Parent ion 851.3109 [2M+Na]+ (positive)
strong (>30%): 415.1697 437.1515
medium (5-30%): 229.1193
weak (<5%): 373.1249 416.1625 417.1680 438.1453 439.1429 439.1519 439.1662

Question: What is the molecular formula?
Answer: C22H26N2O4S
Question: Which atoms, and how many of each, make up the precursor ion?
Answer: C44H52N4NaO8S2+
Question: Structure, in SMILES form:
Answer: CC(C)c1ccc2c(c1)C1(CCO2)CC1C(=O)NCc1cccc(S(N)(=O)=O)c1
Question: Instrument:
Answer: Bruker timsTOF Pro 2
Question: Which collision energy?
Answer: 40 eV
Question: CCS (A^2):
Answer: 277.7
